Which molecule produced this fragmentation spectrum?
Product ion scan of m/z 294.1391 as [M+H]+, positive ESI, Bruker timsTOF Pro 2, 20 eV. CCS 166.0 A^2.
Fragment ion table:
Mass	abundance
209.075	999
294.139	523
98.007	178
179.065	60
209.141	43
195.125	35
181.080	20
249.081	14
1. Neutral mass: 293.1310
2. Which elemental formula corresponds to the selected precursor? C13H20N5OS+
3. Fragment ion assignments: 209.141 C10H17N4O+; 179.065 C9H11N2S+; 98.007 C4H4NS+
4. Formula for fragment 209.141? C10H17N4O+
5. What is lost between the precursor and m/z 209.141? C3H3NS
6. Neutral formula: C13H19N5OS
7. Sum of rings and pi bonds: 7
8. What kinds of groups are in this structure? tertiary amine, piperidine, thiazole
9. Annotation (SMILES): CN(C)c1noc(C2CCN(Cc3cncs3)CC2)n1
10. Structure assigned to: N,N-dimethyl-5-{1-[(1,3-thiazol-5-yl)methyl]piperidin-4-yl}-1,2,4-oxadiazol-3-amine
